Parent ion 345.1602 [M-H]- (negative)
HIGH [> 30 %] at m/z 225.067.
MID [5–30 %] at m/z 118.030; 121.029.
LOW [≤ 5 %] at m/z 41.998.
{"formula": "C22H22N2O2", "fragments": "225.067 C13H9N2O2-, 118.030 C7H4NO-", "smiles": "CCOc1ccc(C(Cc2ccccc2)NC(=O)c2ccncc2)cc1", "instrument": "Orbitrap ID-X", "collision_energy": "NCE 60"}
